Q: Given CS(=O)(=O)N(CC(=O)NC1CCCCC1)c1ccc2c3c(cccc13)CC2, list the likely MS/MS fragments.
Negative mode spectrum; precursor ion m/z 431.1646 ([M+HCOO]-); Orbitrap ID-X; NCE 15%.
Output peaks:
MAJOR (>30%) | 44.998
MODERATE (5-30%) | 78.985, 385.158
